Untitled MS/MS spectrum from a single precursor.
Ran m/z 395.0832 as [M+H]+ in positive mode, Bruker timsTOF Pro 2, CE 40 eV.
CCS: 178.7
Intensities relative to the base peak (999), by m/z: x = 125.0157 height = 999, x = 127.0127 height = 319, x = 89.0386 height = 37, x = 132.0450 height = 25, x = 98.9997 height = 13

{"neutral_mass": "394.0754", "precursor_ion": "C18H20ClN2O4S+", "fragments": "125.0157 C7H6Cl+, 89.0386 C7H5+", "diagnostic_ions": "125.0157 = chlorobenzyl", "formula": "C18H19ClN2O4S", "groups": "alcohol, sulfonamide, benzene ring, aryl chloride", "smiles": "O=S(=O)(Cc1noc2ccccc12)N(CCCO)Cc1cccc(Cl)c1"}
